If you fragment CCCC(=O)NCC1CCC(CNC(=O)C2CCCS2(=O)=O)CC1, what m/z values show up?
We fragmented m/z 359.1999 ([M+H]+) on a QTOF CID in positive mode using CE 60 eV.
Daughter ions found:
67.055; 594 [C5H7+]
79.055; 154 [C6H7+]
81.070; 535 [C6H9+]
88.076; 213 [C4H10NO+]
107.086; 107 [C8H11+]
109.102; 999 [C8H13+]
126.129; 213 [C8H16N+]
147.012; 357 [C5H7O3S+]
Ion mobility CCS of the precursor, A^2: 181.4
